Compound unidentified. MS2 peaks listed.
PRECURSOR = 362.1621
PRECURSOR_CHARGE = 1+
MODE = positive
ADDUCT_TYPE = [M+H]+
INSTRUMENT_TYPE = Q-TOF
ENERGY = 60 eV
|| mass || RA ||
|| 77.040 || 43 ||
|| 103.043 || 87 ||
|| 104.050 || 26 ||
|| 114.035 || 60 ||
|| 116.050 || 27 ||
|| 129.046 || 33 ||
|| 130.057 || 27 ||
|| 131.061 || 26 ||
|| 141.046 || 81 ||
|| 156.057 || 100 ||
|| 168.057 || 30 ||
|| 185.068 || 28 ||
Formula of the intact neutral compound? C20H19N5O2. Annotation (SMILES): Cc1cccc(C)c1OCCn1cnc2c(nnn2-c2ccccc2)c1=O.
